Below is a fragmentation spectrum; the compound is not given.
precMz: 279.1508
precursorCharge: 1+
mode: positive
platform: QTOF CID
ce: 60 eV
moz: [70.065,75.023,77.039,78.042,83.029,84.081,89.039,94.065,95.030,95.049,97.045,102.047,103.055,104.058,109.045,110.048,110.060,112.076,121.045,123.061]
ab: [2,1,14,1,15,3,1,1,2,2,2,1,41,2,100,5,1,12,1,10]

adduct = [M+H]+
diagnostic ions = 109.045 = fluorobenzyl, 77.039 = phenyl
formula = C15H19FN2O2
groups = amide; lactam; benzene ring; aryl fluoride
smiles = C1CC(C)(CNC(=O)CCc2ccc(F)cc2)NC1=O
